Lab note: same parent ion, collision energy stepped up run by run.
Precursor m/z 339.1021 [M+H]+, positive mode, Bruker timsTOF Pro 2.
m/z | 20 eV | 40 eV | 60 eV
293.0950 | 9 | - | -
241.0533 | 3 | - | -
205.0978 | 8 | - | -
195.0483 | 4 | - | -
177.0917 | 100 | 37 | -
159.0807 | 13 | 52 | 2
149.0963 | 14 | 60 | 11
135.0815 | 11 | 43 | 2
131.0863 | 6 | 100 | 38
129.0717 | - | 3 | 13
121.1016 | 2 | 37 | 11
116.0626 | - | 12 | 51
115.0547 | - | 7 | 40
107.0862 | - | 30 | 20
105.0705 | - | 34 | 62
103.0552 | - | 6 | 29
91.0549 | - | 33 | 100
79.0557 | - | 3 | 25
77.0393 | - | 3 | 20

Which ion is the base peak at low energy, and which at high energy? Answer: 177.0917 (C11H13O2+) and 91.0549 (C7H7+), respectively.
What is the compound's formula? C15H18N2O5S. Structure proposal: Cc1cc(C)c(S(=O)(=O)Nc2cnoc2C)c(C)c1CC(=O)O.
